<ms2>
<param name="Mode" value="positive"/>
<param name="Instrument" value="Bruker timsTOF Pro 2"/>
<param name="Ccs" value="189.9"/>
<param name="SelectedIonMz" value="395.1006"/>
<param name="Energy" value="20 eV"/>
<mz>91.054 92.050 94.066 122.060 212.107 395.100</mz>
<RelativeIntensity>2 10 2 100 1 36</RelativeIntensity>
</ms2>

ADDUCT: [M+H]+
FORMULA: C20H18N4OS2
FRAGMENTS: 122.060 C7H8NO+; 92.050 C6H6N+
GROUPS: methoxy, thioether, benzene ring, pyridine, thiophene
SMILES: COc1ncccc1CSc1nnc(-c2cccs2)n1Cc1ccccc1
